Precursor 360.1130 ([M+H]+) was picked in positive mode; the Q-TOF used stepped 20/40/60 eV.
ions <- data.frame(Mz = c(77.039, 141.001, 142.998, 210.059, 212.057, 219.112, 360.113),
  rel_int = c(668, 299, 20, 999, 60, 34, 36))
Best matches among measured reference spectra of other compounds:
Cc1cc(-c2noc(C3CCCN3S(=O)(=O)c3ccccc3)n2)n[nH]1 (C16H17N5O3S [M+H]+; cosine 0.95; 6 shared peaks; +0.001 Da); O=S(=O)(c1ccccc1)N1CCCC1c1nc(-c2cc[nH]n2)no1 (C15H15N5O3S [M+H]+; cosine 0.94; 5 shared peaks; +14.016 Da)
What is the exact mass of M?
359.1052
Formulas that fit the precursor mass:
C16H17N5O3S (+1.4 ppm), C9H17F3N7O3P (-7.1 ppm), C12H21Cl2F2N5O (-9.5 ppm); 92 CHNOPSFCl formulas within 10 ppm
Elemental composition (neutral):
C16H17N5O3S
Assign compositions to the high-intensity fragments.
210.059 C10H12NO2S+, 141.001 C6H5O2S+, 77.039 C6H5+
Elucidated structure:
Cc1c[nH]nc1-c1noc(C2CCCN2S(=O)(=O)c2ccccc2)n1
